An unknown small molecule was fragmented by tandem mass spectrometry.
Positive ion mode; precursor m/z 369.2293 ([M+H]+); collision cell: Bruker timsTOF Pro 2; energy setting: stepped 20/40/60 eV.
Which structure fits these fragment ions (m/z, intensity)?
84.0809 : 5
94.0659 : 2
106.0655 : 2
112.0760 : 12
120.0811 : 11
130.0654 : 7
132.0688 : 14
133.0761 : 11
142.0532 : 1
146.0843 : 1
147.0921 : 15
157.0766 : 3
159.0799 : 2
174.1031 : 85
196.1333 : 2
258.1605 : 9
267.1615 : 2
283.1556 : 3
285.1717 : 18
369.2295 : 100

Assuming [M+H]+, what neutral mass results? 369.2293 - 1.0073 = 368.2220 Da.
41 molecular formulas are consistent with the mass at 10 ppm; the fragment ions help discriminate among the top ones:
C21H28N4O2 +2.2 ppm, 99%
C16H29ClN8 +4.5 ppm, 89%
C14H25FN10O +6.4 ppm, 98%
C19H27F3N4 +8.8 ppm, 91%
Formula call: C21H28N4O2 | +2.2 ppm | RDBE 10
Product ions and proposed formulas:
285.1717 C16H21N4O+, loss of C5H8O
258.1605 C15H20N3O+, loss of C6H9NO
174.1031 C10H12N3+, loss of C11H17NO2
157.0766 C10H9N2+, loss of C11H20N2O2
147.0921 C9H11N2+, loss of C12H18N2O2
120.0811 C8H10N+, loss of C13H19N3O2
112.0760 C6H10NO+, loss of C15H19N3O
84.0809 C5H10N+, loss of C16H19N3O2; tetrahydropyridinium (piperidine type)
Conclusion: 1-(2,2-dimethylpropanoyl)-N-[1-(2-methylphenyl)-1H-pyrazol-5-yl]piperidine-4-carboxamide, C21H28N4O2, Cc1ccccc1-n1nccc1NC(=O)C1CCN(C(=O)C(C)(C)C)CC1.
